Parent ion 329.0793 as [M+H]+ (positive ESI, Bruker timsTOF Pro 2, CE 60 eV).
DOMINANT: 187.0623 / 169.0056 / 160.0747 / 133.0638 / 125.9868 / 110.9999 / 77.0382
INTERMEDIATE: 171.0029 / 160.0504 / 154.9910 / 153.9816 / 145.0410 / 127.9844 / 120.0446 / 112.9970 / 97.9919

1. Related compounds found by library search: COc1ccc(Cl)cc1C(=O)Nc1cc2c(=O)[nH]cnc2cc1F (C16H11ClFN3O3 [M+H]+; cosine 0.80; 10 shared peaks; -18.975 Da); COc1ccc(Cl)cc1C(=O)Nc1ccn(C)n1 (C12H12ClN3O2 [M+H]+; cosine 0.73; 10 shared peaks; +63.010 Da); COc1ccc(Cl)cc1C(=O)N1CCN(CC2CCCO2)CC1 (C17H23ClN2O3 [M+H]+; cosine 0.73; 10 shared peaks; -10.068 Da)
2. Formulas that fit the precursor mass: C11H18F2N2O3S2 (-2.0 ppm), C16H13ClN4O2 (-2.1 ppm), C12H6F2N10 (-7.5 ppm), C10H13FN8S2 (+9.6 ppm); 90 CHNOPSFCl formulas within 10 ppm
3. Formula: C16H13ClN4O2
4. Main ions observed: 187.0623 C9H7N4O+, 169.0056 C8H6ClO2+, 154.9910 C7H4ClO2+, 120.0446 C7H6NO+, 110.9999 C6H4Cl+, 97.9919 C5H3Cl+, 77.0382 C6H5+
5. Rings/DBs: 12
6. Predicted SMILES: COc1cc(Cl)ccc1C(=O)Nc1ccc(-c2nnc[nH]2)cc1
